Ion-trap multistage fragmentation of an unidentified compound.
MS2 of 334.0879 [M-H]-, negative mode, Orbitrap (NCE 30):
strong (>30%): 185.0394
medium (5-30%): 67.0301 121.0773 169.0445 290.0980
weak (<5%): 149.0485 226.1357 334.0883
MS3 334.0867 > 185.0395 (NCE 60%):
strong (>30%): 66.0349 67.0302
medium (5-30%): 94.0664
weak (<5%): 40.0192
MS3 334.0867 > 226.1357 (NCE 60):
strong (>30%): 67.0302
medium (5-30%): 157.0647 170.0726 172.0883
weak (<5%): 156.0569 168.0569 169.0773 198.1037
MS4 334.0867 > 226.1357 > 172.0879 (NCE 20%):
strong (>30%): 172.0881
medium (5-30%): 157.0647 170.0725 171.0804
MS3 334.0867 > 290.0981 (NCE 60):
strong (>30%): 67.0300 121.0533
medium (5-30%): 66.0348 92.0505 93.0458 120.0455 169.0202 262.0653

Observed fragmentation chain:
C15H16N3O4S- -(CO2)-> C14H16N3O2S-
formula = C15H17N3O4S
smiles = CN(c1ccc(C(=O)O)cc1)S(=O)(=O)c1ccnn1C1CCC1
